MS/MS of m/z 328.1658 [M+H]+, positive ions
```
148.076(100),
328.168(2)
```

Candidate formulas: C10H23ClFN7O2 (-0.2 ppm), C18H21N3O3 (+0.7 ppm), C15H25ClF3NO (+2.6 ppm); 19 CHNOPSFCl formulas within 5 ppm. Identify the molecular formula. C18H21N3O3. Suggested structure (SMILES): CN(C)c1ccc(C(=O)N2CCN(C(=O)c3ccco3)CC2)cc1. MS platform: Orbitrap ID-X. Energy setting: NCE 15.
